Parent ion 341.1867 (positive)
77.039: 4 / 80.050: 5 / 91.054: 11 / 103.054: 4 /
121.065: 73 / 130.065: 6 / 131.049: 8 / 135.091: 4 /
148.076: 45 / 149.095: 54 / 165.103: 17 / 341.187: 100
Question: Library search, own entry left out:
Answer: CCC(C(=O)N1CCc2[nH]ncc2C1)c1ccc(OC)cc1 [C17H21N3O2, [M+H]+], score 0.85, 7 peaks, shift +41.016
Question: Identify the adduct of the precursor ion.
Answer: [M+H]+
Question: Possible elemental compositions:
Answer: C20H24N2O3 (+2.1 ppm), C10H25FN8O2S (-3.2 ppm), C17H28ClF3O (+4.0 ppm), C15H30F2N2S2 (-7.1 ppm); 41 CHNOPSFCl formulas within 10 ppm
Question: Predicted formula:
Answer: C20H24N2O3
Question: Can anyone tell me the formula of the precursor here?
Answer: C20H25N2O3+
Question: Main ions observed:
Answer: 149.095 C10H13O+; 148.076 C9H10NO+; 121.065 C8H9O+
Question: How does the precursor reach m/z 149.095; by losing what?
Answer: C10H12N2O2
Question: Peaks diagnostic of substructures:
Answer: 91.054 = benzyl/tropylium, 77.039 = phenyl
Question: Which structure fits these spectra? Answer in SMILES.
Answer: CCC(C(=O)NC1CCOC1c1cccnc1)c1ccc(OC)cc1
Question: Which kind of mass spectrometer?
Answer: Bruker timsTOF Pro 2
Question: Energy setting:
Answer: stepped 20/40/60 eV
Question: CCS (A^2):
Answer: 179.1
